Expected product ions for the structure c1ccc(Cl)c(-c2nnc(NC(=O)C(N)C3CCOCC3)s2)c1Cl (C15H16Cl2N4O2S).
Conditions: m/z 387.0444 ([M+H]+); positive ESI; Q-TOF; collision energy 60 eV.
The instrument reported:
```text
67.055/18 [C5H7+]
75.002/87
79.055/17 [C6H7+]
97.065/100 [C6H9O+]
114.092/18 [C6H12NO+]
159.972/26
170.964/73
171.971/93
186.983/26
203.944/99
228.939/23 [C8H3Cl2N2S+]
245.966/79 [C8H6Cl2N3S+]
```
